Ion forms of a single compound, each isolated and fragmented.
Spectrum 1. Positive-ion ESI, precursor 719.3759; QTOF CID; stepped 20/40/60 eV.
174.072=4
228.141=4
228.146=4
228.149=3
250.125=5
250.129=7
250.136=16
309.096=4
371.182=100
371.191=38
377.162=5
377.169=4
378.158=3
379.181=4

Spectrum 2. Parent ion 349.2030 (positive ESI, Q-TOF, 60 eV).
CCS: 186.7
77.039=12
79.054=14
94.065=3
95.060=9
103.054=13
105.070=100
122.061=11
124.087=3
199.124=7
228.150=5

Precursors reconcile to 348.1933 from 719.3759 as [2M+Na]+; 348.1957 from 349.2030 as [M+H]+.
- Neutral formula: C21H24N4O
- Main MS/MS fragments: from the [M+H]+ precursor, 122.061 C7H8NO+; 105.070 C8H9+; 103.054 C8H7+; 79.054 C6H7+; 77.039 C6H5+
- Candidate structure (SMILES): Cc1cc(C)c(C(=O)N2CCc3c(ncn3CCc3ccccc3)C2)[nH]1
